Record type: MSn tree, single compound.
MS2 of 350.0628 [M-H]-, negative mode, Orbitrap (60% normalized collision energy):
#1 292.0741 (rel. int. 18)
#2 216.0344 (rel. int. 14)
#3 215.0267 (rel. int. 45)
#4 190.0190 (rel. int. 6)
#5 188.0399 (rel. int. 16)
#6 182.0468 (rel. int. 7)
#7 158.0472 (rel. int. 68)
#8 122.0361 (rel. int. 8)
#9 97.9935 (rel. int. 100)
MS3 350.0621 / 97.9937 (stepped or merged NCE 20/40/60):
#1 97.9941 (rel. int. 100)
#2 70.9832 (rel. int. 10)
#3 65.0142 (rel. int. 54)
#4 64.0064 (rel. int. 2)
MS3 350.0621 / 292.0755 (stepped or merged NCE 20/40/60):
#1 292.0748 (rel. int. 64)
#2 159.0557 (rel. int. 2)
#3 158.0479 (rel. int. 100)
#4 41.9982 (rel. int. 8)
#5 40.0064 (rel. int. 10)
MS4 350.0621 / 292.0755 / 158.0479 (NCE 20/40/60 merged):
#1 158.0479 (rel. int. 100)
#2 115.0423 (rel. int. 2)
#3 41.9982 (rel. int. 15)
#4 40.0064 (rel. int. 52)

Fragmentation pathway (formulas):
C15H16N3O3S2-, minus C12H14NO3S gives C3H2N2S-
C15H16N3O3S2-, minus C2H2S gives C13H14N3O3S-
formula: C15H17N3O3S2
smiles: Cc1ccc(C(=O)Nc2nccs2)cc1S(=O)(=O)N1CCCC1
